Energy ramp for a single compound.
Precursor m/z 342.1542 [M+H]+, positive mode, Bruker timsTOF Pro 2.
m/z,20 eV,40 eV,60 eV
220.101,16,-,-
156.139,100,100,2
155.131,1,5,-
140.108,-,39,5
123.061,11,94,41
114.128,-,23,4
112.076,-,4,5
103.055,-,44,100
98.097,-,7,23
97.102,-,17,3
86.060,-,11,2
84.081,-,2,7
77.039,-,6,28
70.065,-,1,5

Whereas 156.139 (C9H18NO+) is the most intense fragment under gentle conditions, 103.055 (C8H7+) prevails under harsh ones.
fragments	220.101 C9H18NO3S+, 156.139 C9H18NO+, 140.108 C8H14NO+, 123.061 C8H8F+, 114.128 C7H16N+, 103.055 C8H7+, 98.097 C6H12N+, 97.102 C7H13+
formula	C17H24FNO3S
smiles	CC1CCCC(C)N1C(=O)CS(=O)(=O)C(C)c1cccc(F)c1
